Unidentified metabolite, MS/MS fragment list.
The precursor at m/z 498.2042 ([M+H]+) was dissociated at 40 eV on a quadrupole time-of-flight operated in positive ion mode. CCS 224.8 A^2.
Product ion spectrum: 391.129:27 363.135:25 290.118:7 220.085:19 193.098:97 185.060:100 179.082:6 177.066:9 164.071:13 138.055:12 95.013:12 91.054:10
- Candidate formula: C29H27N3O5
- Structure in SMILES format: O=C(NCc1ccccc1)c1cc2ccccc2cc1OCC(=O)N1CCN(C(=O)c2ccco2)CC1
- What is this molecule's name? N-benzyl-3-{2-[4-(furan-2-carbonyl)piperazin-1-yl]-2-oxoethoxy}naphthalene-2-carboxamide
